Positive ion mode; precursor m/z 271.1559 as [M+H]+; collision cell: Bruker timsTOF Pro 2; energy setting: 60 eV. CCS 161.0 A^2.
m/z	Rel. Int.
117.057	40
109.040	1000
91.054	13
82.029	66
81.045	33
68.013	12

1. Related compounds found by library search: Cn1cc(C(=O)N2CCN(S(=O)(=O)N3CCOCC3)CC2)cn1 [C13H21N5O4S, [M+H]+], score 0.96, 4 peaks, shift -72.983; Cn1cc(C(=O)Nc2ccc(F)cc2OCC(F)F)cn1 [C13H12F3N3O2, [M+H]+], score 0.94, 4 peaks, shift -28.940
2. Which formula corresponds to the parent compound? C15H18N4O
3. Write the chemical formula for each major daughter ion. 117.057 C8H7N+, 109.040 C5H5N2O+, 82.029 C4H4NO+
4. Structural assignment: CN1CCN(C(=O)c2cnn(C)c2)c2ccccc2C1
